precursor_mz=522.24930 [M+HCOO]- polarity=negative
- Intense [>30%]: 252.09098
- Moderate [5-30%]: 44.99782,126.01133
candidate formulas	C24H36ClN5O3 (+0.9 ppm), C22H41ClN3O4P (-2.6 ppm), C15H40N7O6PS (+2.6 ppm), C20H34F3N7OS (+2.8 ppm); 71 CHNOPSFCl formulas within 5 ppm
formula	C24H36ClN5O3
fragments	252.09098 C12H15ClN3O-, 126.01133 C6H5ClN-
groups	amide, tertiary amine, urea, benzene ring, piperidine, piperazine, aryl chloride
smiles	C1CN(C(=O)C(CC)CC)CCC1NC(=O)N1CCN(CC(=O)Nc2ccccc2Cl)CC1
instrument	Orbitrap ID-X
collision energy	NCE 60%
